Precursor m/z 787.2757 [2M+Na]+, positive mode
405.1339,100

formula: C20H19FN4O3
instrument: Bruker timsTOF Pro 2
collision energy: 40 eV
ccs: 263.9
